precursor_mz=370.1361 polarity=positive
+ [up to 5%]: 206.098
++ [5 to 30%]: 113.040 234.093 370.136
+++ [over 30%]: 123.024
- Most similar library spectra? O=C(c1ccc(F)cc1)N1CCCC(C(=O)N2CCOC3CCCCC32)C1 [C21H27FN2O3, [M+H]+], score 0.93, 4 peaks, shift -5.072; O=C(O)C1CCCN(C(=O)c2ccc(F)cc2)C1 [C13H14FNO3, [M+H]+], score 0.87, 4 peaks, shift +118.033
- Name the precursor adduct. [M+H]+
- neutral_monoisotopic_mass: 369.1289
- Possible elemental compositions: C20H17F2N3O2 (-0.2 ppm), C11H19F3N7O2P (-0.5 ppm), C9H19F4N5O6 (+4.5 ppm), C13H23NO11 (+4.6 ppm); 47 CHNOPSFCl formulas within 5 ppm
- Formula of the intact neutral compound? C20H17F2N3O2
- Elucidated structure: O=C(c1ccc(F)cc1)N1CCCC(c2nc(-c3ccc(F)cc3)no2)C1
- Can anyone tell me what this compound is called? (R)-ADX-47273
- Which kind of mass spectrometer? Orbitrap ID-X
- CE: stepped or merged NCE 20/30/60
